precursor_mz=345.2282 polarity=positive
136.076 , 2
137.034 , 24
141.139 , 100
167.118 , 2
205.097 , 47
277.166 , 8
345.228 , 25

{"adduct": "[M+H]+", "formula": "C19H28N4O2", "fragments": "277.166 C14H21N4O2+, 205.097 C11H13N2O2+, 141.139 C8H17N2+, 137.034 C6H5N2O2+", "groups": "tertiary amine, urea, pyridine, pyrrolidine", "smiles": "O=C(Nc1ccc(OC2CCCC2)nc1)N1CCC(N2CCCC2)C1", "instrument": "Orbitrap ID-X", "collision_energy": "NCE 15"}
